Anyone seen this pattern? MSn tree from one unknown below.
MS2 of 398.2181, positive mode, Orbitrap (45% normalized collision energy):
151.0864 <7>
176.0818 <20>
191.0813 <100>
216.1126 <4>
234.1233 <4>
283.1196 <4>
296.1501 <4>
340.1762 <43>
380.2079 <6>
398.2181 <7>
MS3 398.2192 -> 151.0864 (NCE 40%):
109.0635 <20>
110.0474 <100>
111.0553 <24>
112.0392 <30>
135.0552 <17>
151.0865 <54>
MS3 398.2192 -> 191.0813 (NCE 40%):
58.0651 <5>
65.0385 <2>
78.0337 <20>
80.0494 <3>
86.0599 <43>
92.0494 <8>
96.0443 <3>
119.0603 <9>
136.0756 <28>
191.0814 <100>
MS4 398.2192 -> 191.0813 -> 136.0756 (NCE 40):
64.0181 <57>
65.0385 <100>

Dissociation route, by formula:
C21H28N5O3+ -(C13H17N3O2)-> C8H11N2O+
C21H28N5O3+ -(C11H17N3O)-> C10H11N2O2+ -(C2HNO)-> C8H10NO+
What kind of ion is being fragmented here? [M+H]+
What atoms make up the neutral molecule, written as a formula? C21H27N5O3
What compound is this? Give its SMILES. CC1CN(c2ccc(NC(=O)c3ccc(N4CCOCC4)nc3)cn2)CC(C)O1
